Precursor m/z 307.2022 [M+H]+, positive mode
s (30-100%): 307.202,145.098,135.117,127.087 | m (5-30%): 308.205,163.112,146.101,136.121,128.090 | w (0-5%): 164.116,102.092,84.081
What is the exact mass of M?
306.1943
So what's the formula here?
C17H26N2O3
In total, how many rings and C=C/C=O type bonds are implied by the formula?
6
Structure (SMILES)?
O=C(N)N1CCCC1COC(=O)C1C2CC3CC(C2)CC1C3
Instrument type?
Bruker timsTOF Pro 2
Collision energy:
20 eV
Collision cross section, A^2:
176.9
